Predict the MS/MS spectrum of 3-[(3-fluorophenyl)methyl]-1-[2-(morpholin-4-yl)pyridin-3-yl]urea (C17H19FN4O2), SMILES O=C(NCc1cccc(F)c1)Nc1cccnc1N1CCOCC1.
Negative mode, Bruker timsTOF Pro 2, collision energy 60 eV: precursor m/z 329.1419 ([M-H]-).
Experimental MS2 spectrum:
intense | 118.0411 132.0567
moderate | 109.0407 131.0495 107.0492 146.0719
faint | 122.0723 117.0446
